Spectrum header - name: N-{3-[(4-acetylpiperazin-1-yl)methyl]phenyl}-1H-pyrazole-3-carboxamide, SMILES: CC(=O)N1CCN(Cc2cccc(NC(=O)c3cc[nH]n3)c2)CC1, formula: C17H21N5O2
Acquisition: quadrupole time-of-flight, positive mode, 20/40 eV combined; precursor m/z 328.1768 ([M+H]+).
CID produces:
<mzs>328.173 200.082 173.070 286.167</mzs>
<intensities>100 70 58 50</intensities>
